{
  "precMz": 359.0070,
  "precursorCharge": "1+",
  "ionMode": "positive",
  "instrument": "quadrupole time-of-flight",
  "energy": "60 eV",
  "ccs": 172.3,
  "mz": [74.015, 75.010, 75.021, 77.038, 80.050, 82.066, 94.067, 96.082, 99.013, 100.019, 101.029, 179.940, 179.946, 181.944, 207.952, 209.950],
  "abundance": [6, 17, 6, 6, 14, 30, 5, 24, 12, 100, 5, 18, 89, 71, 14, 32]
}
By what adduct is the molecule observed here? [M+H]+. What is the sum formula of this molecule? C13H15BrN2O3S. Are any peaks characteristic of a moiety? 77.038 = phenyl. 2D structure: CC1CN(S(=O)(=O)c2cc(Br)cc(C#N)c2)CC1CO.
